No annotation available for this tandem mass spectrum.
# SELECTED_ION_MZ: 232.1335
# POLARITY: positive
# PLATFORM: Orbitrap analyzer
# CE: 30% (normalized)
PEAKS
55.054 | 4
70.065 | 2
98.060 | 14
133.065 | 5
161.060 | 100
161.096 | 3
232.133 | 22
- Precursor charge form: [M+H]+
- What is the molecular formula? C14H17NO2
- Name: Piperlotine A
- Compound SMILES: COc1ccc(C=CC(=O)N2CCCC2)cc1
- In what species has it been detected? Piper sarmentosum, Piper lolot
